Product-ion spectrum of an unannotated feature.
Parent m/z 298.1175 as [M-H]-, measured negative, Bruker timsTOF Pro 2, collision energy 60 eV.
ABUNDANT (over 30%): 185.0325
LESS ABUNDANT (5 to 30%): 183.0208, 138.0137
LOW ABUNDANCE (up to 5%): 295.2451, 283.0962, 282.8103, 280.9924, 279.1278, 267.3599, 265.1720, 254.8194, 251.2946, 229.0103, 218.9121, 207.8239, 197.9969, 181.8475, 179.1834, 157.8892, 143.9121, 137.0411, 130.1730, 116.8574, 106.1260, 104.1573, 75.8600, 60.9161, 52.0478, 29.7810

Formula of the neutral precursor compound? C14H16F3N3O
Canonical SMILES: CC(C)NC(=O)CCNc1ccc(C#N)c(C(F)(F)F)c1
